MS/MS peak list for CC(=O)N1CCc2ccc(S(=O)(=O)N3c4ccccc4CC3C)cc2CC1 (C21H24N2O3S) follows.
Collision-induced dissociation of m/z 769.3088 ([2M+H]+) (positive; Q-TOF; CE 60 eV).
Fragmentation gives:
133.0891 100 C9H11N+
118.0658 26 C8H8N+
132.0814 11 C9H10N+
279.1863 6
321.1966 5
